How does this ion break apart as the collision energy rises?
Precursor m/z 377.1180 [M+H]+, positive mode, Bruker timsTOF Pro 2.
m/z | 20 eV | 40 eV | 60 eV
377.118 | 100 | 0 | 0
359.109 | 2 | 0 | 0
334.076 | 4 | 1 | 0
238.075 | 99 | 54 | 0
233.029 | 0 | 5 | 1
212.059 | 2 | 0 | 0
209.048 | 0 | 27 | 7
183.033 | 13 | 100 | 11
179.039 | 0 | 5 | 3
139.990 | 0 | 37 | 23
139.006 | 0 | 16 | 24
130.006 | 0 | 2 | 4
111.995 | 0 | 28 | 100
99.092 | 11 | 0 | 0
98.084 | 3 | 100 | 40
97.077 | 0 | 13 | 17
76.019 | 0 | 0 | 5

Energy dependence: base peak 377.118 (C18H19ClFN4O2+) at low CE -> 111.995 (C5H3ClN+) at high CE.
Fragments	238.075 C11H13ClN3O+; 183.033 C8H8ClN2O+; 139.990 C6H3ClNO+; 111.995 C5H3ClN+; 99.092 C5H11N2+; 98.084 C5H10N2+; 97.077 C5H9N2+
Formula	C18H18ClFN4O2
Smiles	O=C(CN1CCN(C(=O)c2ccc(Cl)cn2)CC1)Nc1ccc(F)cc1
Name	2-[4-(5-chloropyridine-2-carbonyl)piperazin-1-yl]-N-(4-fluorophenyl)acetamide
